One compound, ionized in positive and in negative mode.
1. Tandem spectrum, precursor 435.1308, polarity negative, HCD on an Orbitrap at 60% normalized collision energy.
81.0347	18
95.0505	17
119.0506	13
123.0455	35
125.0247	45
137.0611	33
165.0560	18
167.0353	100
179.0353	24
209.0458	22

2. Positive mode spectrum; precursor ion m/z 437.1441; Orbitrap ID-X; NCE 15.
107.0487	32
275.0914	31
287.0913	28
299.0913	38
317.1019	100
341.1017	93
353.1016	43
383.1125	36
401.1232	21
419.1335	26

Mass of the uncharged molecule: 436.1381 from 435.1308 as [M-H]-, 436.1368 from 437.1441 as [M+H]+.
Formula: C21H24O10
Fragments: from the [M+H]+ precursor, 383.1125 C21H19O7+, 353.1016 C20H17O6+, 341.1017 C19H17O6+, 317.1019 C17H17O6+, 299.0913 C17H15O5+
Np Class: Shikimates and Phenylpropanoids / Flavonoids / Chalcones
Smiles: O=C(CCc1ccc(O)cc1)c1c(O)cc(O)c(C2OC(CO)C(O)C(O)C2O)c1O
Name: Nothofagin
